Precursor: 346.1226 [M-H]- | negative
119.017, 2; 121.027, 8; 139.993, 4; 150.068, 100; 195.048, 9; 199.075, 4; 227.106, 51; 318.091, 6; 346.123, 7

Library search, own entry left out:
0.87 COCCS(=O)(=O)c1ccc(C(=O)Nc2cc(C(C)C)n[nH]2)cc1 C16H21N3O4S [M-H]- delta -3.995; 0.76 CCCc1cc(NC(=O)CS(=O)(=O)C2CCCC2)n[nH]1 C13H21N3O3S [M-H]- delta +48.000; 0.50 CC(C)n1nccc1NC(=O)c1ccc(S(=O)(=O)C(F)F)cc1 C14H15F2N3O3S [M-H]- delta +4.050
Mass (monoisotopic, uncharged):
347.1304
Determine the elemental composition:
C17H21N3O3S
In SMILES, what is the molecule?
CCCc1cc(NC(=O)c2ccc(S(=O)(=O)C3CCC3)cc2)n[nH]1
Which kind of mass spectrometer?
Bruker timsTOF Pro 2
Which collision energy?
40 eV
CCS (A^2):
203.5
